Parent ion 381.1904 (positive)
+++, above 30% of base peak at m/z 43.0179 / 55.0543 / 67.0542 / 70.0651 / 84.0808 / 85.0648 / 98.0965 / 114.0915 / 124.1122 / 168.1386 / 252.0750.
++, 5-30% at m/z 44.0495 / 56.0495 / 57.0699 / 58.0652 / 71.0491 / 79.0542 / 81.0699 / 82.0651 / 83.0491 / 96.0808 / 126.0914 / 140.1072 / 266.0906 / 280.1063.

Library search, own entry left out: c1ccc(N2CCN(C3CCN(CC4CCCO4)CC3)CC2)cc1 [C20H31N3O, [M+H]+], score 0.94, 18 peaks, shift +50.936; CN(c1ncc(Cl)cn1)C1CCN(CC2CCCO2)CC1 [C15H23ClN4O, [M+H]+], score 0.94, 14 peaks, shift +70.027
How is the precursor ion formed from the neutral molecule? [M+H]+
Which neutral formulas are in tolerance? C19H23F3N4O (+1.9 ppm), C15H28F4O6 (+2.4 ppm), C21H29FO3S (+2.6 ppm), C18H28ClF3N2O (-2.9 ppm); 37 CHNOPSFCl formulas within 5 ppm
Predicted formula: C19H23F3N4O
Neutral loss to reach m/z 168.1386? C9H6F3N3
Please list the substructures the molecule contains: tertiary amine; benzene ring; piperidine; pyrimidine; trifluoromethyl
Structure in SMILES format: FC(F)(F)c1nc(NC2CCN(CC3CCCO3)CC2)c2ccccc2n1
Instrument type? Orbitrap ID-X
CE: NCE 60
